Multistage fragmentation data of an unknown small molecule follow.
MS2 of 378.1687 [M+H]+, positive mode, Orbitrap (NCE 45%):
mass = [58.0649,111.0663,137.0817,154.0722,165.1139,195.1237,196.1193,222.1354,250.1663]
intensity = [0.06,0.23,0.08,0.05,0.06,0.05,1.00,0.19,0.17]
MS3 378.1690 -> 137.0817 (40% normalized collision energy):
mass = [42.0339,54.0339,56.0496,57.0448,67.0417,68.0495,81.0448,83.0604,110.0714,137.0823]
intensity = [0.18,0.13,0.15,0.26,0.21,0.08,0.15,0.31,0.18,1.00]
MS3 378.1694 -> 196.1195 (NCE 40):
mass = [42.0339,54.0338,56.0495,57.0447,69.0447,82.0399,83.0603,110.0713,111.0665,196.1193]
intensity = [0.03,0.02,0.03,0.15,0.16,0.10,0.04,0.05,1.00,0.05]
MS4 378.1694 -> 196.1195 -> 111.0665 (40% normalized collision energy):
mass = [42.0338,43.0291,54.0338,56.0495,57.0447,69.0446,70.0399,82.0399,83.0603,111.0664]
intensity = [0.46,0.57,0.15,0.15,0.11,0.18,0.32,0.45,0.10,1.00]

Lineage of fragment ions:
C18H25ClN5O2+ -(C12H16ClNO2)-> C6H9N4+
C18H25ClN5O2+ -(C10H11ClO)-> C8H14N5O+ -(C4H7NO)-> C4H7N4+
formula: C18H24ClN5O2
smiles: CC(C)NC(=O)c1nnc(N2CCC(Oc3ccccc3Cl)CC2)n1C
